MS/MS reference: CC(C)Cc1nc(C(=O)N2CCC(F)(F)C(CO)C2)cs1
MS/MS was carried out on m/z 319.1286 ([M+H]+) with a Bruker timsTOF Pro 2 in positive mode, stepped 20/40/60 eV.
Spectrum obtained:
168.048(100%),319.129(64%),140.053(8%),114.072(8%),99.027(7%),134.078(7%),170.045(6%),84.974(4%),299.123(4%),82.065(3%),197.074(3%),150.038(3%),269.112(2%),186.059(2%),83.990(2%)
